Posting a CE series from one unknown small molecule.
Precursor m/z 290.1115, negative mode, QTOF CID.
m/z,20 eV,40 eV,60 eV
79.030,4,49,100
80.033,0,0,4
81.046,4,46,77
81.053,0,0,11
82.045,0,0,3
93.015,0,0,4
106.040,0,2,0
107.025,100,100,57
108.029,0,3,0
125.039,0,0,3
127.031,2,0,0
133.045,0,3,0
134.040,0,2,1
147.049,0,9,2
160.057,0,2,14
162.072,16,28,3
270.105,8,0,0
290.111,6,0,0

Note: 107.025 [C5H3N2O-] is the top peak at low CE, replaced by 79.030 [C4H3N2-] once the energy is high.
Precursor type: [M-H]-. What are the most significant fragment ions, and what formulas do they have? 162.072 C10H9FN-, 160.057 C10H7FN-, 107.025 C5H3N2O-, 81.046 C4H5N2-, 79.030 C4H3N2-. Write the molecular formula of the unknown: C15H15F2N3O. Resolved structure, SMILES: O=C(Cc1ccn[nH]1)NCC1(c2ccc(F)cc2F)CC1.
